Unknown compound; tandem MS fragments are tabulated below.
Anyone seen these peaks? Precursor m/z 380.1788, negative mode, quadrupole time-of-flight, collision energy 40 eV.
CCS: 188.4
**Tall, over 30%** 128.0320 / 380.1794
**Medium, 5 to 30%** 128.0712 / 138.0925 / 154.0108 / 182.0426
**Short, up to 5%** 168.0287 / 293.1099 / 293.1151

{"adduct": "[M-H]-", "neutral_mass": "381.1864", "fragments": "182.0426 C9H6F2NO-, 154.0108 C7H2F2NO-, 138.0925 C8H12NO-, 128.0712 C6H10NO2-, 128.0320 C6H4F2N-", "formula": "C19H25F2N3O3", "rdbe": "8", "groups": "amide, tertiary amine, benzene ring, piperidine, morpholine, aryl fluoride", "name": "N-(3,4-difluorophenyl)-3-[3-(morpholine-4-carbonyl)piperidin-1-yl]propanamide", "smiles": "O=C(CCN1CCCC(C(=O)N2CCOCC2)C1)Nc1ccc(F)c(F)c1"}
